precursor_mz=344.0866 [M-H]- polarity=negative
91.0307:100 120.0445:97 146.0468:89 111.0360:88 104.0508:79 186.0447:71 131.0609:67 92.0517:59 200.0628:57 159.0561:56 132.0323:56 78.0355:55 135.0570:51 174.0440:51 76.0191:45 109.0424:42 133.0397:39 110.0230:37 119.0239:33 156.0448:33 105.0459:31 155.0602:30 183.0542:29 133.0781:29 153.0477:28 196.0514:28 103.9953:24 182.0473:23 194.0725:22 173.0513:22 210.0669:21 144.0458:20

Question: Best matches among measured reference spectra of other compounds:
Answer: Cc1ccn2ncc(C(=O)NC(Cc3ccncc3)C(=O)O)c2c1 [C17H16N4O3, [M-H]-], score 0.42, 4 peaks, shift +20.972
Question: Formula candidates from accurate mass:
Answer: C14H14F3N3O4 (+0.7 ppm), C13H17F5NO2P (+6.3 ppm), C9H21ClFN7S2 (-9.8 ppm); 85 CHNOPSFCl formulas within 10 ppm
Question: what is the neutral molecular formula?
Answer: C14H14F3N3O4
Question: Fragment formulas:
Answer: 174.0440 C9H6N2O2-, 159.0561 C9H7N2O-, 131.0609 C8H7N2-, 120.0445 C7H6NO-, 91.0307 C5H3N2-
Question: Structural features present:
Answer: carboxylic acid; amide; lactam; pyridine; trifluoromethyl
Question: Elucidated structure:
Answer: CN(C(=O)c1ccc(C(=O)O)cn1)C1CCN(CC(F)(F)F)C1=O
Question: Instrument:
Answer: Bruker timsTOF Pro 2
Question: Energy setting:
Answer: 60 eV
Question: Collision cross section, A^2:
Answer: 180.8
